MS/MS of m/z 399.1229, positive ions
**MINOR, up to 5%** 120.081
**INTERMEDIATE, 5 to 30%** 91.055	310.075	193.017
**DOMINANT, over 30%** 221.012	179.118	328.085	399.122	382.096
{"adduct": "[M+H]+", "neutral_mass": "398.1146", "candidate_formulas": "C18H24ClN2O4P (-1.5 ppm), C16H12F2N10O (-1.9 ppm), C20H19ClN4O3 (+2.7 ppm), C14H21ClF2N4O5 (-3.1 ppm), C13H24ClN4O6P (+8.6 ppm); 188 CHNOPSFCl formulas within 10 ppm", "formula": "C20H19ClN4O3", "fragments": "382.096 C20H17ClN3O3+; 328.085 C17H15ClN3O2+; 221.012 C10H6ClN2O2+; 179.118 C10H15N2O+; 91.055 C7H7+", "groups": "amide; benzene ring; pyrimidine; aryl chloride", "smiles": "NC(=O)CCN(Cc1ccccc1)C(=O)Cn1cnc2cc(Cl)ccc2c1=O", "name": "3-[N-benzyl-2-(7-chloro-4-oxo-3,4-dihydroquinazolin-3-yl)acetamido]propanamide", "instrument": "Bruker timsTOF Pro 2", "collision_energy": "20 eV", "ccs": "194.4"}
